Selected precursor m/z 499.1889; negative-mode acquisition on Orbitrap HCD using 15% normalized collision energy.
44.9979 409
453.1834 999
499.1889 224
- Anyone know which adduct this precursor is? [M+HCOO]-
- What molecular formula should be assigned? C24H32ClFO5
- Formula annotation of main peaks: 453.1834 C24H31ClFO5-
- Which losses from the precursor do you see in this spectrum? CH2O2 (formic acid from the adduct) to 453.1834
- Ontology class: Pregnane steroids
- Resolved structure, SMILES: CC1(C)OC2CC3C4CCC5=CC(=O)CCC5(C)C4(F)C(O)CC3(C)C2(C(=O)CCl)O1
- Compound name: halcinonide
